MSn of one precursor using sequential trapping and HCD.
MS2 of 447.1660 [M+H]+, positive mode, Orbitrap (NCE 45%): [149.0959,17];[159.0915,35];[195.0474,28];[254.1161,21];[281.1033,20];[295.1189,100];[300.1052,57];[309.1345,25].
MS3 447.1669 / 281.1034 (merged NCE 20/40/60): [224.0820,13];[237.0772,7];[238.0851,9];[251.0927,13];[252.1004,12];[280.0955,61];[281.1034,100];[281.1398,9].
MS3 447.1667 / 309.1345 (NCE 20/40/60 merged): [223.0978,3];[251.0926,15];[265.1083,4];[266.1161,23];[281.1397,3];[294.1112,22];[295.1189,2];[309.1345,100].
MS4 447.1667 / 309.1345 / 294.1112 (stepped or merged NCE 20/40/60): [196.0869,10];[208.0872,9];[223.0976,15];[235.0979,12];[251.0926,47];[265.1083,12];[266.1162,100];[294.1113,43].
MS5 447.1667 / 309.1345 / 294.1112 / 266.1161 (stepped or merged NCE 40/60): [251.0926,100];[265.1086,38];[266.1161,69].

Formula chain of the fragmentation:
C24H23N4O5+, minus C9H10O3 gives C15H13N4O2+
C24H23N4O5+, minus C7H6O3 gives C17H17N4O2+, minus CH3 gives C16H14N4O2+, minus CO gives C15H14N4O+
FORMULA	C24H22N4O5
SMILES	COc1ccc2nc(-c3ccc(C)c(NC(=O)C(C)Oc4ccc5c(c4)OCO5)c3)cn2n1
